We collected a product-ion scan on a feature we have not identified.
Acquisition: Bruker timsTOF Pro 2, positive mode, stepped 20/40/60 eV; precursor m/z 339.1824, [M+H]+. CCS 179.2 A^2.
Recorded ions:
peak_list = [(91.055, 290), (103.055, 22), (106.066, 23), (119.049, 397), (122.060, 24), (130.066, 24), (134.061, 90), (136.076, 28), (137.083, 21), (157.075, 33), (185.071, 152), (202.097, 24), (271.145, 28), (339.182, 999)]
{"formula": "C19H22N4O2", "smiles": "O=C1CCC(NC(=O)c2cccc(Cn3ccnc3)c2)C(C2CC2)N1"}
